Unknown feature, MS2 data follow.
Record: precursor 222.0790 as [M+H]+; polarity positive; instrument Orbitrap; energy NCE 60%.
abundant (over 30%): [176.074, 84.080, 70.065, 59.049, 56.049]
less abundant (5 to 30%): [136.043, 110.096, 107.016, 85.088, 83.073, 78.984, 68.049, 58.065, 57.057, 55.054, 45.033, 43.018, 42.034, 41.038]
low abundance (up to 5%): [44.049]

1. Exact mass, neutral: 221.0722
2. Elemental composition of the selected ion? C8H16NO4S+
3. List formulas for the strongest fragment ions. 176.074 C7H14NO2S+, 84.080 C5H10N+, 83.073 C5H9N+, 78.984 CH3O2S+, 70.065 C4H8N+, 59.049 C3H7O+, 56.049 C3H6N+, 42.034 C2H4N+
4. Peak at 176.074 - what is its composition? C7H14NO2S+
5. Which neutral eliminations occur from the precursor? CH2O2 (formic acid (or H2O + CO)) to 176.074
6. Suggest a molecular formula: C8H15NO4S
7. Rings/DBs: 2
8. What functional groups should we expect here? carboxylic acid, tertiary amine
9. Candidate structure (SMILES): CC(C)(C(=O)O)N1CCS(=O)(=O)CC1
